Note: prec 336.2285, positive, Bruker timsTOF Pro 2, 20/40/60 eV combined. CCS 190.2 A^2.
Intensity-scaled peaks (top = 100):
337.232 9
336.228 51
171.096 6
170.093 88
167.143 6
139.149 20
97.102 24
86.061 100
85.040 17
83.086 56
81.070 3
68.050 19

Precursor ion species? [M+H]+. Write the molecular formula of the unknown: C18H29N3O3. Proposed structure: CCCCC1CCC(C(=O)N2CC(O)CC2c2nnc(C)o2)CC1.
